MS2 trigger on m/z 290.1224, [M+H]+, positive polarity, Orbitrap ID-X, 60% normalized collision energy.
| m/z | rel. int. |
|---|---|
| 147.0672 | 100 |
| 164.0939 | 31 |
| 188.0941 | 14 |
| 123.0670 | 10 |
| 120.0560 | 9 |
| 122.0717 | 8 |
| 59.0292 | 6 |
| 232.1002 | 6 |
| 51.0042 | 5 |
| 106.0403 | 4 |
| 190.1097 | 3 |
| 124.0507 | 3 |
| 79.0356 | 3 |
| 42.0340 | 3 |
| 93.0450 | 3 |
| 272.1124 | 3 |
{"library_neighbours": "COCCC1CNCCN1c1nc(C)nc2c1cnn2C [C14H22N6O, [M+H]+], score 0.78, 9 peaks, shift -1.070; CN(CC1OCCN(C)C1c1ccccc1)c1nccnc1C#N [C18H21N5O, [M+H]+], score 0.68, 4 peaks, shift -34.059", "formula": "C11H14F3N5O", "fragments": "79.0356 C3H5F2+, 51.0042 CHF2+", "smiles": "Cc1nc(NC(CO)CC(F)(F)F)c2cnn(C)c2n1"}
